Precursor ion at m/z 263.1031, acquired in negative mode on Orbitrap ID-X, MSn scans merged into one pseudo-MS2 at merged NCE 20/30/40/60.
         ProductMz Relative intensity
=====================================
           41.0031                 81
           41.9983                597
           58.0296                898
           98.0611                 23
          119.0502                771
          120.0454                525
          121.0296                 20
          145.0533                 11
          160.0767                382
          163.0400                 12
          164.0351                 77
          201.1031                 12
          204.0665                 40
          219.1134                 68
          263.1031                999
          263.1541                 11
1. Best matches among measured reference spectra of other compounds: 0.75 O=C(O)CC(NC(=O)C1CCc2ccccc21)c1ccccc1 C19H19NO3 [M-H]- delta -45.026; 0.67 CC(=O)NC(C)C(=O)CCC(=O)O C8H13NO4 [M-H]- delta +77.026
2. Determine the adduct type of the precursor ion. [M-H]-
3. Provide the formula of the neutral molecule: C13H16N2O4
4. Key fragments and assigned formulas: 160.0767 C10H10NO-, 120.0454 C7H6NO-, 58.0296 C2H4NO-, 41.9983 CNO-, 41.0031 C2HO-
5. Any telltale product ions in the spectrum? 41.9983 = cyanate
6. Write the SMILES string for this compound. CC(C)(CC(N)=O)NC(=O)c1ccc(C(=O)O)cc1
